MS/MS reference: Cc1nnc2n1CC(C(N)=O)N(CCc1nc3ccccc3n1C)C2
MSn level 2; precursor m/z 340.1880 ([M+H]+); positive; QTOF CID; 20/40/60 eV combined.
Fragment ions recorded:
intense, 30-100%	159.093 [C10H11N2+],194.105 [C8H12N5O+],340.189 [C17H22N7O+]
moderate, 5-30%	96.056 [C4H6N3+],122.072 [C6H8N3+],137.083 [C6H9N4+],139.099 [C6H11N4+],147.093 [C9H11N2+],166.109 [C7H12N5+],182.105 [C7H12N5O+],202.135 [C12H16N3+],257.140 [C14H17N4O+]
Collision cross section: 181.4
